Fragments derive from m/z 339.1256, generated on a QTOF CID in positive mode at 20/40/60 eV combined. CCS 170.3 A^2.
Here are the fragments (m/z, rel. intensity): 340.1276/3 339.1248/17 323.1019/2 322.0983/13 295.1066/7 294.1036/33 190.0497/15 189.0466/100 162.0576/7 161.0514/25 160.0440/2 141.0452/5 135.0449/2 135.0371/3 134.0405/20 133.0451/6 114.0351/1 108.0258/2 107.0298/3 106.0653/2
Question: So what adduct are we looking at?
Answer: [M+H]+
Question: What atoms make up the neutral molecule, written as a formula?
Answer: C18H15FN4O2
Question: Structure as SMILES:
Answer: NC(=O)Cc1ccc(NC(=O)c2ccc(-n3cccn3)c(F)c2)cc1
